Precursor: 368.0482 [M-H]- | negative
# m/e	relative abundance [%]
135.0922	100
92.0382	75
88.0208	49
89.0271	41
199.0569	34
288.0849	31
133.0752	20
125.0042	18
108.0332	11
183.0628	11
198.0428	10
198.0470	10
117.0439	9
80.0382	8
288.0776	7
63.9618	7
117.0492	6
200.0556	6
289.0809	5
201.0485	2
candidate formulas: C8H15F4N5O3S2 (+0.6 ppm), C15H16ClN3O4S (+1.3 ppm), C11H6F3N9O3 (+2.5 ppm), C12H12ClN7O5 (-9.1 ppm), C12H17ClF5NO2S (-9.2 ppm); 153 CHNOPSFCl formulas within 10 ppm
formula: C15H16ClN3O4S
rdbe: 9
smiles: CC1CCCc2nc(S(=O)(=O)Nc3ccc(Cl)c(C(=O)O)c3)cn21
instrument: Bruker timsTOF Pro 2
collision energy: 60 eV
ccs: 174.1
